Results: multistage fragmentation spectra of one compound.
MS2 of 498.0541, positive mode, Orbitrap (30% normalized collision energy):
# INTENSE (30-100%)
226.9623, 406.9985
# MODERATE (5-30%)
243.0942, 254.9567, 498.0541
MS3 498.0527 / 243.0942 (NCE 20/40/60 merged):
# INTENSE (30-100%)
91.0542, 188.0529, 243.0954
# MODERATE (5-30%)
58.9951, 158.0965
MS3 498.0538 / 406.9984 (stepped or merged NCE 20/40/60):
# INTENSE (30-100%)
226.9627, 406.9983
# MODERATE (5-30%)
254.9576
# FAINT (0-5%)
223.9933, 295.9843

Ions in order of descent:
C24H21ClN3OS3+, minus C7H7 gives C17H14ClN3OS3+
- Ion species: [M]+
- Which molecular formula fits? C24H21ClN3OS3+
- What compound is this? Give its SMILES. c1csc(C=c2sc(=C3Sc4cc(Cl)ccc4N3C)c(=O)n2CC)[n+]1Cc1ccccc1
